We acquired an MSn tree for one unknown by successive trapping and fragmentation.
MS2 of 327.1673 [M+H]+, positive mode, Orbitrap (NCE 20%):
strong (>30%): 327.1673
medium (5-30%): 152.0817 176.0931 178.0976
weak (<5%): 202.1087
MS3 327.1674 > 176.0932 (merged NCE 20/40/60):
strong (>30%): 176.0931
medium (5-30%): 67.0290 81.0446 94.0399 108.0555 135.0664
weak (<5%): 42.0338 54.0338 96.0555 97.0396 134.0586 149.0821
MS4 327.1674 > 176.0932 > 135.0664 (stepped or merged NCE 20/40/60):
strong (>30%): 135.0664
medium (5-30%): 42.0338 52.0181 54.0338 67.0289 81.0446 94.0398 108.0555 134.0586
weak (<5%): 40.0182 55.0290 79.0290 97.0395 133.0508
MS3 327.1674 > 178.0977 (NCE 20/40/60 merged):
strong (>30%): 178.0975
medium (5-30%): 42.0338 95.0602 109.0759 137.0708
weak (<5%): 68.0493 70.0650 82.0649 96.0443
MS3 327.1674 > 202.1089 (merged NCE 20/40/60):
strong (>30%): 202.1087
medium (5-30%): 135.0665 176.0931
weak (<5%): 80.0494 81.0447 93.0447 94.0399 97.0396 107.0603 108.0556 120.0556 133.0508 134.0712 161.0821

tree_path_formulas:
C15H19N8O+ -(C7H9N3O)-> C8H10N5+ -(C2H3N)-> C6H7N4+
C15H19N8O+ -(C6H7N5)-> C9H12N3O+
C15H19N8O+ -(C5H7N3O)-> C10H12N5+
FORMULA: C15H18N8O
SMILES: COc1cc(N2CCN(c3nccn4c(C)nnc34)CC2)ncn1
